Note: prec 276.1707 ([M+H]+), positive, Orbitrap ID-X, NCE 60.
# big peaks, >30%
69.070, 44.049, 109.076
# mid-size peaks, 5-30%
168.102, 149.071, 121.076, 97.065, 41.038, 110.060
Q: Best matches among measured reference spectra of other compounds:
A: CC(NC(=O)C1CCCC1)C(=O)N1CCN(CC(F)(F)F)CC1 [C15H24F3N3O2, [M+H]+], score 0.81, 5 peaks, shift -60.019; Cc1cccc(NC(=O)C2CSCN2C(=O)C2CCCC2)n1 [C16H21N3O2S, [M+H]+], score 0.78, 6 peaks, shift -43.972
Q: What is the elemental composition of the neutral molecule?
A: C15H21N3O2
Q: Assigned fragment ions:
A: 168.102 C9H14NO2+, 149.071 C8H9N2O+, 121.076 C7H9N2+, 109.076 C6H9N2+, 97.065 C6H9O+, 69.070 C5H9+, 44.049 C2H6N+, 41.038 C3H5+
Q: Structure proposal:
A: Cc1ccnc(NC(=O)CN(C)C(=O)C2CCCC2)c1
